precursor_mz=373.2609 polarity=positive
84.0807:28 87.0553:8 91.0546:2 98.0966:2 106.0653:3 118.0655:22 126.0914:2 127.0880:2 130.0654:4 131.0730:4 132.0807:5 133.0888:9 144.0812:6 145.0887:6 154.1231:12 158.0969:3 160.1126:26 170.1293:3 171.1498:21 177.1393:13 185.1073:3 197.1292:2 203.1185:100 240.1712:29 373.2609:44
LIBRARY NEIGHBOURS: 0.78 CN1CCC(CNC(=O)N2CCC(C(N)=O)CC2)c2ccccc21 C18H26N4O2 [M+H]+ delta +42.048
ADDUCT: [M+H]+
NEUTRAL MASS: 372.2525
FORMULA: C21H32N4O2
FRAGMENTS: 240.1712 C12H22N3O2+, 203.1185 C12H15N2O+, 84.0807 C5H10N+
SMILES: CC(C)C(=O)N1CCC(NC(=O)NCCN2c3ccccc3CC2C)CC1
NAME: 3-[2-(2-methyl-2,3-dihydro-1H-indol-1-yl)ethyl]-1-[1-(2-methylpropanoyl)piperidin-4-yl]urea
INSTRUMENT: Bruker timsTOF Pro 2
COLLISION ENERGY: stepped 20/40/60 eV
CCS: 198.0
